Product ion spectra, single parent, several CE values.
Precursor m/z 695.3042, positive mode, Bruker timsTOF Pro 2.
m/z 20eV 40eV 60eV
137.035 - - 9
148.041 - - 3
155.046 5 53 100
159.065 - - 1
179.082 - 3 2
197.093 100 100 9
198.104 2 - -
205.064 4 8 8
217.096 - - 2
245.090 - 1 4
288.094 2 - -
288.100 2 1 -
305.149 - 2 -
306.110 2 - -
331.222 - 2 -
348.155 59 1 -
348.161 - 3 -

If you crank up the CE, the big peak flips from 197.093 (C9H13N2O3+) to 155.046 (C6H7N2O3+).
1. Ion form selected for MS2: [2M+H]+
2. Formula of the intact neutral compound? C17H21N3O5
3. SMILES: CC1=C(C(=O)OC(C)C)C(c2ccc(OCC(N)=O)cc2)NC(=O)N1
4. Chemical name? propan-2-yl 4-[4-(carbamoylmethoxy)phenyl]-6-methyl-2-oxo-1,2,3,4-tetrahydropyrimidine-5-carboxylate
